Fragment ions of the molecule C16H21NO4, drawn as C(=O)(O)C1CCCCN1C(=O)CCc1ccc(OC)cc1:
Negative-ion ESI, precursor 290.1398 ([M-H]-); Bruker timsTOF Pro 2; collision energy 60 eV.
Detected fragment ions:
119.050:100
128.072:89
117.035:30
118.043:6
146.037:6
92.027:3
CCS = 176.2
